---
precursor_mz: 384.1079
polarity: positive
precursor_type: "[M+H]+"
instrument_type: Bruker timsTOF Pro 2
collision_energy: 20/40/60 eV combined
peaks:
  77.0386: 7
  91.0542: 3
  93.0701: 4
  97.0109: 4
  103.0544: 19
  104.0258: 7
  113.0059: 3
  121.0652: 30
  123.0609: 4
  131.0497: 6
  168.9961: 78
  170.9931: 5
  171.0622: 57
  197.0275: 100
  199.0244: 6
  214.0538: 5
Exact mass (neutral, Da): 383.1003
What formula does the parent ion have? C18H20F2NO4S+
List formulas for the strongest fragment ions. 171.0622 C9H9F2O+; 121.0652 C8H9O+; 104.0258 C7H4O+; 103.0544 C8H7+; 77.0386 C6H5+
What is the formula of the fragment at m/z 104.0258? C7H4O+
Neutral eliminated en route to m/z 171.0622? C9H11NO3S
Characteristic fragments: 91.0542 = benzyl/tropylium; 77.0386 = phenyl
Elemental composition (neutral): C18H19F2NO4S
Note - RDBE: 9
Present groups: amide, benzene ring
Proposed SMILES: c1(S(=O)(=O)CC)ccccc1C(=O)NC(C)c1cccc(OC(F)F)c1
